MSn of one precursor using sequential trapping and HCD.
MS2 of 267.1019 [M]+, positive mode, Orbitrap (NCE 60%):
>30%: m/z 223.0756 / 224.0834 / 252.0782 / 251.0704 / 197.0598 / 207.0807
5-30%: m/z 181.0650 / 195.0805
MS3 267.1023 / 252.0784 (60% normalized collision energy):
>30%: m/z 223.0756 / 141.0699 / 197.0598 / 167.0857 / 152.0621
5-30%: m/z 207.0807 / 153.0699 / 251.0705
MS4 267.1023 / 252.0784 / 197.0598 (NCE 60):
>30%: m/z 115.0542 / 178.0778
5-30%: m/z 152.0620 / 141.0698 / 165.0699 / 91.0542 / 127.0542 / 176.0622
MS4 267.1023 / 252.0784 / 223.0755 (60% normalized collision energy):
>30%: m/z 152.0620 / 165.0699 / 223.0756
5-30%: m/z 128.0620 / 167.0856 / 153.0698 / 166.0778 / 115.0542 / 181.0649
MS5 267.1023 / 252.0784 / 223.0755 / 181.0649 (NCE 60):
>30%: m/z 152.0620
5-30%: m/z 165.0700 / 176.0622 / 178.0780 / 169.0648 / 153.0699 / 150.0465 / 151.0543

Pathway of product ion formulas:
C17H15O3+, minus CH3 gives C16H12O3+, minus CHO gives C15H11O2+, minus C2H2O gives C13H9O+
FORMULA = C17H15O3+
CLASS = O-methylated flavonoids
NP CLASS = Shikimates and Phenylpropanoids; Flavonoids; Flavones
SMILES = COc1c(C)c(O)cc2[o+]c(-c3ccccc3)ccc12
NAME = Dracorhodin
